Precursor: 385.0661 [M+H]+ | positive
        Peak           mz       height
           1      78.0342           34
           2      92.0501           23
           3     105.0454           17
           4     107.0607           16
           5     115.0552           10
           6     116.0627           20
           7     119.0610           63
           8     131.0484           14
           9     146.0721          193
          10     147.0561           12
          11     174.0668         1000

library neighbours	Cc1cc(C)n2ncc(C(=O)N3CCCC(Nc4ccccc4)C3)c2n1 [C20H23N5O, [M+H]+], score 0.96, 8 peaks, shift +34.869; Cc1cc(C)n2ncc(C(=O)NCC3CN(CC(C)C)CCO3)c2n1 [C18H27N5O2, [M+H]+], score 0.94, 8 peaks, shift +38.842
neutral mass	384.0586
formula	C18H17BrN4O
precursor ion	C18H18BrN4O+
fragments	174.0668 C9H8N3O+, 146.0721 C8H8N3+
smiles	Cc1cc(C)n2ncc(C(=O)NC3CC3c3ccc(Br)cc3)c2n1
name	N-[(1R,2S)-2-(4-bromophenyl)cyclopropyl]-5,7-dimethylpyrazolo[1,5-a]pyrimidine-3-carboxamide
instrument	Bruker timsTOF Pro 2
collision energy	60 eV
ccs	186.2
